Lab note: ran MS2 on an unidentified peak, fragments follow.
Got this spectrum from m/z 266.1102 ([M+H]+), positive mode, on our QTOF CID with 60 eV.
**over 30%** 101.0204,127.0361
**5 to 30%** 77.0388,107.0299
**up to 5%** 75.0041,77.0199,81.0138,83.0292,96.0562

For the [M+H]+ case the neutral comes to 266.1102 - 1.0073 = 265.1029 Da.
Mass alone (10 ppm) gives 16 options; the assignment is C13H13F2N3O, error +1.0 ppm, RDBE 8.
Main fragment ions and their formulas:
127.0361 C7H5F2+, loss of C6H9N3O
96.0562 C4H6N3+, loss of C9H8F2O
77.0388 C6H5+, loss of C7H9F2N3O; phenyl
Cleavage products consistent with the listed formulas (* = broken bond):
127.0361 *Cc1cc(F)ccc1F
96.0562 *Nc1c(C)cnn1*
Conclusion: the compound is CC(=O)Nc1c(C)cnn1Cc1cc(F)ccc1F, formula C13H13F2N3O.
